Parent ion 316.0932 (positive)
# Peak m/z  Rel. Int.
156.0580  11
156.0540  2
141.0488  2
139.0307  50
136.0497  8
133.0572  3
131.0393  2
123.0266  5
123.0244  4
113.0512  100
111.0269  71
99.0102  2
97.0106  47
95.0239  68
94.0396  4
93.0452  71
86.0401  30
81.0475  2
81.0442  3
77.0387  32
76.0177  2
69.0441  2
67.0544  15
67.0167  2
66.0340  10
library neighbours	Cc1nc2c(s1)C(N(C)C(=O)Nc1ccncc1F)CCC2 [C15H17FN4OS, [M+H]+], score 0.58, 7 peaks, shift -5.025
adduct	[M+H]+
formula	C13H15F2N3O2S
precursor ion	C13H16F2N3O2S+
fragments	139.0307 C6H4FN2O+, 136.0497 C6H6N3O+, 113.0512 C5H6FN2+, 111.0269 C6H7S+, 97.0106 C5H5S+, 95.0239 C4H3N2O+, 93.0452 C5H5N2+, 66.0340 C4H4N+
groups	amide, alcohol, thiophene, pyrazole
smiles	O=C(NC(CCO)c1cccs1)c1ccnn1CC(F)F
instrument	Bruker timsTOF Pro 2
collision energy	60 eV
ccs	169.5
